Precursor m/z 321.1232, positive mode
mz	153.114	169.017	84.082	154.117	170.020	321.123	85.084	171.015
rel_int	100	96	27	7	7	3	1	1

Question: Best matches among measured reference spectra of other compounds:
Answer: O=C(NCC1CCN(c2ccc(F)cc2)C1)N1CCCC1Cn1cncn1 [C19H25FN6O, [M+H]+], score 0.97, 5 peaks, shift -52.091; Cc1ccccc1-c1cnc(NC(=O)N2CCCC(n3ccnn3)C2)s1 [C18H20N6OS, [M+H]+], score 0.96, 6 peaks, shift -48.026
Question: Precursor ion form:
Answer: [M+H]+
Question: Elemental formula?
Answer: C14H17ClN6O
Question: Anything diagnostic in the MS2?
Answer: 84.082 = tetrahydropyridinium (piperidine type)
Question: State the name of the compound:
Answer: N-(3-chloro-2-methylpyridin-4-yl)-3-(1H-1,2,3-triazol-1-yl)piperidine-1-carboxamide
Question: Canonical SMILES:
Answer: Cc1nccc(NC(=O)N2CCCC(n3ccnn3)C2)c1Cl
Question: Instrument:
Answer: Bruker timsTOF Pro 2
Question: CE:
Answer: 20 eV
Question: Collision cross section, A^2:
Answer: 169.5
